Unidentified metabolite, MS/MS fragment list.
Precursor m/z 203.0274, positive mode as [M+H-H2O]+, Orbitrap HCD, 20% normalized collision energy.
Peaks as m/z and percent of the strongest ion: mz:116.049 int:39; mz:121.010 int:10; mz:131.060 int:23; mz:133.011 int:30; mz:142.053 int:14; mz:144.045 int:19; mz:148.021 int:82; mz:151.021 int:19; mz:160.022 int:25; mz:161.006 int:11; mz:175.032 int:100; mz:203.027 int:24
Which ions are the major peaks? 175.032 C9H7N2S+; 160.022 C9H6NS+. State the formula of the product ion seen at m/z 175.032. C9H7N2S+. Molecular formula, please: C10H8N2O2S. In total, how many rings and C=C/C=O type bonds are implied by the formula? 8. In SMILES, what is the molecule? Nc1nc(C(=O)O)c(-c2ccccc2)s1.
